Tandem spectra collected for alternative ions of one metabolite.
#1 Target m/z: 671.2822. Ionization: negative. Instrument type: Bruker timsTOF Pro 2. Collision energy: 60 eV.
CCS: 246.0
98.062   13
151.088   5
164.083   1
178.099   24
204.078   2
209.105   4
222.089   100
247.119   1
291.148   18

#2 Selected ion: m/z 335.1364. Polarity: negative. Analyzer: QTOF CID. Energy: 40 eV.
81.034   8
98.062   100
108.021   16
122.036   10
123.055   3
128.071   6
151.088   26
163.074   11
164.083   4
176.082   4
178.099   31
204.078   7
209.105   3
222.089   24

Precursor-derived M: 336.1447 from 671.2822 as [2M-H]-; 336.1437 from 335.1364 as [M-H]-.
- Which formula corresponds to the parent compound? C15H20N4O5
- Interpreted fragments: from the [M-H]- precursor, 222.089 C10H12N3O3-, 178.099 C9H12N3O-, 122.036 C5H4N3O-, 108.021 C4H2N3O-, 98.062 C5H8NO-
- What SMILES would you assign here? O=C(Cn1cc(NC(=O)C2(C(=O)O)CCC2)cn1)N1CCOCC1
